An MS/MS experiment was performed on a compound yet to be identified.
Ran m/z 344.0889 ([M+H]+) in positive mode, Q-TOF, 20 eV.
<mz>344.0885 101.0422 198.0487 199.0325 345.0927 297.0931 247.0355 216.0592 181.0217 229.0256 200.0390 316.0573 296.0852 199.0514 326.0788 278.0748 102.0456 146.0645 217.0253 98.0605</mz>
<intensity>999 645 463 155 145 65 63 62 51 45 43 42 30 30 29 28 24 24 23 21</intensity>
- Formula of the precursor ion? C16H20ClFNO2S+
- What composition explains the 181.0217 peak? C10H7ClF+
- Parent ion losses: C2H4 (ethylene) to 316.0573; CH4S (methanethiol) to 296.0852
- Empirical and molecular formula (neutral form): C16H19ClFNO2S
- Annotated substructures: amide; thioether; benzene ring; aryl fluoride; aryl chloride
- Which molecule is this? rac-N-[(2R,3S)-2-(4-chloro-3-fluorophenyl)oxolan-3-yl]-1-(methylsulfanyl)cyclobutane-1-carboxamide
- Structure, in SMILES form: CSC1(C(=O)NC2CCOC2c2ccc(Cl)c(F)c2)CCC1
